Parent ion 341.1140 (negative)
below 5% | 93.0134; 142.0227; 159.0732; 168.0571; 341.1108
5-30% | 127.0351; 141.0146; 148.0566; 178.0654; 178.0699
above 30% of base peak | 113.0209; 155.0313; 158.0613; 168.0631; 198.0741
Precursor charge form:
[M-H]-
What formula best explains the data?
C16H20F2N2O2S
Note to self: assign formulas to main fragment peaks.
198.0741 C10H10F2NO-, 158.0613 C10H8NO-, 113.0209 C6H3F2-
Can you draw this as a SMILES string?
O=C(NC1CCSCC1)N1CCOC(c2ccc(F)c(F)c2)C1
What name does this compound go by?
2-(3,4-difluorophenyl)-N-(thian-4-yl)morpholine-4-carboxamide
Instrument:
Bruker timsTOF Pro 2
Collision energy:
20/40/60 eV combined
CCS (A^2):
180.2
